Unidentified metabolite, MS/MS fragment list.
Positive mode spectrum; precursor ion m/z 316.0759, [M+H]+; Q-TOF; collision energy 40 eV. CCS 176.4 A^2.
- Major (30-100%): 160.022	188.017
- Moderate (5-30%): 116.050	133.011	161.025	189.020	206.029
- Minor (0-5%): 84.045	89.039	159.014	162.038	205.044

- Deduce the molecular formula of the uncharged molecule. C15H13N3O3S
- SMILES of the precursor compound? c1(-c2ccccc2)csc(C(=O)NC2CCC(=O)NC2=O)n1
- Common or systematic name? N-(2,6-dioxopiperidin-3-yl)-4-phenyl-1,3-thiazole-2-carboxamide
